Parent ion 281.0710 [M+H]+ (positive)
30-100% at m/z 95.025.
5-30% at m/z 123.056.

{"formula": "C11H12N4O3S", "precursor_ion": "C11H13N4O3S+", "fragments": "123.056 C6H7N2O+, 95.025 C4H3N2O+", "smiles": "CCn1cc(C(=O)Nc2nc(CC(=O)O)cs2)cn1", "instrument": "Bruker timsTOF Pro 2", "collision_energy": "60 eV", "ccs": "164.6"}
